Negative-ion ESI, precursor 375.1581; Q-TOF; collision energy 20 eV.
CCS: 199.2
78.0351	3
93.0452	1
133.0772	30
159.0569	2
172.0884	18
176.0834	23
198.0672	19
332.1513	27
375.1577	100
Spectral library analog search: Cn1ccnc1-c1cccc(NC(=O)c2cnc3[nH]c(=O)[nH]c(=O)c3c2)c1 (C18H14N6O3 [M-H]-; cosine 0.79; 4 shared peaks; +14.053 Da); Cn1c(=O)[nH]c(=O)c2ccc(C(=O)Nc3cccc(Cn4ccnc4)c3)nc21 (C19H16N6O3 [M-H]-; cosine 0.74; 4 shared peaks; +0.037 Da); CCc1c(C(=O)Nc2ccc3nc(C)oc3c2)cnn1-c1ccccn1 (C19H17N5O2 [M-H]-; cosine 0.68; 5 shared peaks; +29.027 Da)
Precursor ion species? [M-H]-
Predicted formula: C20H20N6O2
Composition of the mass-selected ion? C20H19N6O2-
Which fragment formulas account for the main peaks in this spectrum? 332.1513 C19H18N5O-; 198.0672 C11H8N3O-; 176.0834 C9H10N3O-; 172.0884 C10H10N3-; 133.0772 C8H9N2-; 78.0351 C5H4N-
Index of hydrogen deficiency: 14
Which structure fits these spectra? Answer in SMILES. CCc1c(C(=O)Nc2ccc3c(c2)N(C(N)=O)CC3)cnn1-c1ccccn1
Compound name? 6-[5-ethyl-1-(pyridin-2-yl)-1H-pyrazole-4-amido]-2,3-dihydro-1H-indole-1-carboxamide
